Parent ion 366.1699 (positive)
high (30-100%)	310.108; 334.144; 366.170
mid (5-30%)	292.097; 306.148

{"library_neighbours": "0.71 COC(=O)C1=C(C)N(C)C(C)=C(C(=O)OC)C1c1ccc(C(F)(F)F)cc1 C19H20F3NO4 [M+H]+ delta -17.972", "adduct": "[M+H-H2O]+", "formula": "C22H25NO5", "fragments": "334.144 C21H20NO3+, 310.108 C18H16NO4+, 306.148 C20H20NO2+, 292.097 C18H14NO3+", "class": "Phenylquinolines", "groups": "lactam, phenol, alcohol, methoxy, benzene ring, prenyl", "smiles": "COc1ccc(C2(O)c3c(ccc(CC=C(C)C)c3O)NC(=O)C2OC)cc1", "name": "peniprequinolone", "reported_from": "Penicillium simplicissimum, Penicillium janczewskii and others", "instrument": "Orbitrap ID-X", "collision_energy": "20% (normalized)"}
